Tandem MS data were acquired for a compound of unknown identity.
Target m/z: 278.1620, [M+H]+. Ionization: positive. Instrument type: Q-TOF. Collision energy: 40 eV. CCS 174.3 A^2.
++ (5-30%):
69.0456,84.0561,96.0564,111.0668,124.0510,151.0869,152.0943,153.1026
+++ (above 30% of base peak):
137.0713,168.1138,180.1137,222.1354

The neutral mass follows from [M+H]+ as 278.1620 - 1.0073 = 277.1547 Da.
For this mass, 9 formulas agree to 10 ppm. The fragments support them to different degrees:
C10H20FN5O3 -1.1 ppm, 64%
C13H19N5O2 +3.1 ppm, 100%
C8H20ClN9 +6.1 ppm, 100%
Same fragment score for C13H19N5O2 and C8H20ClN9; reported formula C13H19N5O2 (error +3.1 ppm, RDBE 7).
Reading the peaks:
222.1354 C10H16N5O+, loss of C3H4O
180.1137 C9H14N3O+, loss of C4H6N2O
168.1138 C8H14N3O+, loss of C5H6N2O
151.0869 C8H11N2O+, loss of C5H9N3O
137.0713 C7H9N2O+, loss of C6H11N3O
What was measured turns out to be CCc1nc(Cn2cc(NC(=O)C(C)(C)C)cn2)no1, i.e. C13H19N5O2.
